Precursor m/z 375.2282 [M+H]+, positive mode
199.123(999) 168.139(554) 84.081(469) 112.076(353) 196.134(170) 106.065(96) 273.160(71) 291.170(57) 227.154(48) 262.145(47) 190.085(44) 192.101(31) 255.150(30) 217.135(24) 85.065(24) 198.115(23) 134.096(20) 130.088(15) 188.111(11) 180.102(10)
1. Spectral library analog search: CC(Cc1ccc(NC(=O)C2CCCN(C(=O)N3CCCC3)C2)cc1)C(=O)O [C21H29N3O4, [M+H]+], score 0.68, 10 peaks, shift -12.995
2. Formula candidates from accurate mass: C21H36ClFS (-0.3 ppm), C21H30N2O4 (+1.0 ppm), C20H35ClO4 (-3.9 ppm), C11H29ClF2N10 (-6.4 ppm), C17H34N4OS2 (+9.4 ppm); 42 CHNOPSFCl formulas within 10 ppm
3. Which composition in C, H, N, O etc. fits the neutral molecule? C21H30N2O4
4. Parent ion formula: C21H31N2O4+
5. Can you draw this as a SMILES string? CC(Cc1ccc(NC(=O)C2CCCN(C(=O)C(C)(C)C)C2)cc1)C(=O)O
6. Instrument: Bruker timsTOF Pro 2
7. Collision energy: 40 eV
8. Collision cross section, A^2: 198.7
